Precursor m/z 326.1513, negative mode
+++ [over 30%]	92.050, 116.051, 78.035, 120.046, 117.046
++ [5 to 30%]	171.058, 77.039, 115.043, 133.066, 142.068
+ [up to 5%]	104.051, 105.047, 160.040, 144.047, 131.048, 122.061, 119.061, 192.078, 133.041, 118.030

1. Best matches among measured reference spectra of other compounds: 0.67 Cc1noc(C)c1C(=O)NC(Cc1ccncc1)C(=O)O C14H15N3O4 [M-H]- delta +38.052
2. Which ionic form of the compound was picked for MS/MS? [M-H]-
3. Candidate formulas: C18H21N3O3 (+0.9 ppm), C13H22ClN7O (+3.5 ppm), C12H22N7O2P (+4.0 ppm), C12H23F2N3O5 (-6.1 ppm), C14H17N9O (+9.1 ppm); 37 CHNOPSFCl formulas within 10 ppm
4. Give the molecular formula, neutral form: C18H21N3O3
5. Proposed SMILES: CCC(NC(=O)c1ccccc1)C(=O)NCc1cccc(CO)n1
6. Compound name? (2S)-N-{[6-(hydroxymethyl)pyridin-2-yl]methyl}-2-(phenylformamido)butanamide
7. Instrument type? Bruker timsTOF Pro 2
8. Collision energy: 60 eV
9. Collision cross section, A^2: 182.3
